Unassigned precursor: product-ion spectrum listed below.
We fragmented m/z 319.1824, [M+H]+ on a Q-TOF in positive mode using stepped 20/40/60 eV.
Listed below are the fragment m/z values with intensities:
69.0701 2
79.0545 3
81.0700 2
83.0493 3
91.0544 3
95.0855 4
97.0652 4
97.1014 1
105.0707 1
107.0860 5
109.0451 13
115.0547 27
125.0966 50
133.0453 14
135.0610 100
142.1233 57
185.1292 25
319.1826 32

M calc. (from [M+H]+): 319.1824 - 1.0073 = 318.1751 Da
Of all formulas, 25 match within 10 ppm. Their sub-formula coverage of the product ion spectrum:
C18H23FN2O2 +2.4 ppm, 100%
C8H24F2N8OS -3.3 ppm, 59%
C11H20F2N8O +7.3 ppm, 79%
Final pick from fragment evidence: C18H23FN2O2, at +2.4 ppm, RDBE 8.
Main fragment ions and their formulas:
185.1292 C9H17N2O2+, loss of C9H7F
142.1233 C8H16NO+, loss of C10H8FNO
135.0610 C9H8F+, loss of C9H16N2O2
133.0453 C9H6F+, loss of C9H18N2O2
125.0966 C8H13O+, loss of C10H11FN2O
115.0547 C9H7+, loss of C9H17FN2O2
109.0451 C7H6F+, loss of C11H18N2O2; fluorobenzyl
Substructures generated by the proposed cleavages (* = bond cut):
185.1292 *NC(=O)NC1C2CCOC2C1(C)C
142.1233 *NC1C2CCOC2C1(C)C
135.0610 *C1CCc2ccc(F)cc21
133.0453 *C1CCc2ccc(F)cc21
Assigned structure CC1(C)C(NC(=O)NC2CCc3ccc(F)cc32)C2CCOC21; molecular formula C18H23FN2O2.
Note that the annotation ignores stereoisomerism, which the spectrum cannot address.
